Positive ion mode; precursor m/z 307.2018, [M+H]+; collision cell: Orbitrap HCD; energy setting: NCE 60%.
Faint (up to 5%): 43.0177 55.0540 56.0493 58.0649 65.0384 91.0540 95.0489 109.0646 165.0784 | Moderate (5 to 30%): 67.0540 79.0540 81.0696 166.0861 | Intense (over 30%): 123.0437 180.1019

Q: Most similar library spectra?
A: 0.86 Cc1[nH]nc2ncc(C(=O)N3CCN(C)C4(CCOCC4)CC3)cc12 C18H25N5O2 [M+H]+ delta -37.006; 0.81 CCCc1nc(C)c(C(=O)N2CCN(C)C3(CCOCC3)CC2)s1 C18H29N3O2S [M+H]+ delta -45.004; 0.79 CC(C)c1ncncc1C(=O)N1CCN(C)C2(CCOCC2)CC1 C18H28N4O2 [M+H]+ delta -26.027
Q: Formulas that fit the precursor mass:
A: C17H26N2O3 (+0.6 ppm), C14H27FN2O4 (-3.1 ppm), C11H27N6O2P (+4.0 ppm), C15H31O4P (-4.8 ppm); 7 CHNOPSFCl formulas within 5 ppm
Q: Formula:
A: C17H26N2O3
Q: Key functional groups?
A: amide, tertiary amine, furan
Q: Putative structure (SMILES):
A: CCc1ccc(C(=O)N2CCN(C)C3(CCOCC3)CC2)o1
